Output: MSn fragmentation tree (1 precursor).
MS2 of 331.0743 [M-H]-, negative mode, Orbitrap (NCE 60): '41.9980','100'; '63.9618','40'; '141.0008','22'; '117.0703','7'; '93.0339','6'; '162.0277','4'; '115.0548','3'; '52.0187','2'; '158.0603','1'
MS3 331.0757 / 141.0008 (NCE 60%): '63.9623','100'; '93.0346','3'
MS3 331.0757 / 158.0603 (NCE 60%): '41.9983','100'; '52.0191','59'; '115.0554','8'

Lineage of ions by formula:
C16H15N2O4S-, minus C10H10N2O2 gives C6H5O2S-
C16H15N2O4S-, minus C6H7NO3S gives C10H8NO-
Neutral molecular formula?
C16H16N2O4S
Elucidated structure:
O=C(NOCc1cccnc1)C1CCS(=O)(=O)c2ccccc21
